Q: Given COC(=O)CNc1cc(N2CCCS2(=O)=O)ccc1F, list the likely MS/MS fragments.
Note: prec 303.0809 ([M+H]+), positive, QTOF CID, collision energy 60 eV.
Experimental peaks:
dominant, > 30 %: [151.0674 [C8H8FN2+]]
intermediate, 5–30 %: [150.0635	131.0610	124.0562 [C7H7FN+]	123.0483	122.0411 [C7H5FN+]	111.0487	104.0503	95.0301 [C6H4F+]	77.0398]
minor, ≤ 5 %: [163.0672 [C9H8FN2+]	148.0566 [C9H7FN+]]
Collision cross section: 165.5
